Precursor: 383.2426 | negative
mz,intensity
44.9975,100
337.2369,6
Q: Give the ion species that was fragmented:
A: [M+HCOO]-
Q: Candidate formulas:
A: C21H35FS (+0.1 ppm), C13H31FN6O3 (+0.7 ppm), C20H34O4 (-3.9 ppm); 8 CHNOPSFCl formulas within 5 ppm
Q: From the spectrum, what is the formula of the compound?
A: C20H34O4
Q: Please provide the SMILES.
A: CC1=CC(=O)C2C(C)(C)CCCC2(C)C1CCC(C)(O)C(O)CO
Q: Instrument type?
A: Orbitrap ID-X
Q: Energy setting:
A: 20% (normalized)
